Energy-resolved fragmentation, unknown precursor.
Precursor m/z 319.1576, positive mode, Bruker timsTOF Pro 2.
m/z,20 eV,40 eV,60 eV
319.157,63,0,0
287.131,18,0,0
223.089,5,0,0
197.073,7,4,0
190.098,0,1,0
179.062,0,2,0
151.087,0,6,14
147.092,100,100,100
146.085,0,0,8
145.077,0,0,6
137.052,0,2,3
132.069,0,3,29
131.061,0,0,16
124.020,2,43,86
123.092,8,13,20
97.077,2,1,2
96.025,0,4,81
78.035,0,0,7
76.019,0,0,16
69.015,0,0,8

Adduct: [M+H]+
Formula: C16H19FN4O2
Name: 4-[(2S,4R)-2-(4,5-dimethyl-1H-imidazol-2-yl)-4-methoxypyrrolidine-1-carbonyl]-3-fluoropyridine
Smiles: N1(C(=O)c2ccncc2F)CC(OC)CC1c1nc(C)c(C)[nH]1
